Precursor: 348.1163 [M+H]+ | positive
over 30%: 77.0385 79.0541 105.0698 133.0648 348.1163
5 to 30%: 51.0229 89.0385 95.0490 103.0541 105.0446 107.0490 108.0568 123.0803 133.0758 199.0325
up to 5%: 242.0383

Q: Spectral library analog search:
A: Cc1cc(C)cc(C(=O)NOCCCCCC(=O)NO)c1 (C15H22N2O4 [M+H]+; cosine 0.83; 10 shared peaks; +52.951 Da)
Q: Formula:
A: C20H17N3OS
Q: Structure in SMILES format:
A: c1cn2cc(-c3cccc(NC(=O)c4ccc(C)c(C)c4)c3)nc2s1
Q: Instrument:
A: Orbitrap ID-X, MSn scans merged into one pseudo-MS2
Q: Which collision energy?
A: merged NCE 20/40/45/60
